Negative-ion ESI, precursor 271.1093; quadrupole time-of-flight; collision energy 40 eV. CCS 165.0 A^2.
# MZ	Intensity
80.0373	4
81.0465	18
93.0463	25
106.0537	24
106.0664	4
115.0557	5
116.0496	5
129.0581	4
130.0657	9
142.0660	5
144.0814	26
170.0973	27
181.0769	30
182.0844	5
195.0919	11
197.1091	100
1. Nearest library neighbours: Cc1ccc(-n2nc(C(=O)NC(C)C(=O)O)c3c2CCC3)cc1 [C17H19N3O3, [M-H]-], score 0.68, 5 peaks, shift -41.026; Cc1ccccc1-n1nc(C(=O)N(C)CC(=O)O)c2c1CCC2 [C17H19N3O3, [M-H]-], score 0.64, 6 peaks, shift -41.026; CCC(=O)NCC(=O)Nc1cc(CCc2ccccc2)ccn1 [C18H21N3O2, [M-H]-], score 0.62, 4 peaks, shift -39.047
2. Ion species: [M-H]-
3. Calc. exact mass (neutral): 272.1161
4. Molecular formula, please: C15H16N2O3
5. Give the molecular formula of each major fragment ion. 197.1091 C13H13N2-, 181.0769 C12H9N2-, 93.0463 C5H5N2-
6. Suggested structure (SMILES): Cc1ccccc1-n1nccc1C1OCCC1C(=O)O
